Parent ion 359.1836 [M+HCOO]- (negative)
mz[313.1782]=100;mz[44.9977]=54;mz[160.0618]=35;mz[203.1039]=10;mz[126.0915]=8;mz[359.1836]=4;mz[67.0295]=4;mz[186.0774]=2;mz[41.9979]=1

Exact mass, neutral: 314.1855. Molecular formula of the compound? C16H22N6O. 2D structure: O=C(NCCNc1ccc(-n2cccn2)nn1)C1CCCCC1. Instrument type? Orbitrap ID-X. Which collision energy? merged NCE 15/20/60.
